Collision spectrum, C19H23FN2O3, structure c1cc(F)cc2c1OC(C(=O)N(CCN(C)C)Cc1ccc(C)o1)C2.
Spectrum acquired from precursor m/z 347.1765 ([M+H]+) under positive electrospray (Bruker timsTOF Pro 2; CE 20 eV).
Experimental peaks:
95.050	100
208.078	9	C11H11FNO2+
253.136	34	C13H18FN2O2+
347.178	14	C19H24FN2O3+
Ion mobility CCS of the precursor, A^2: 182.2
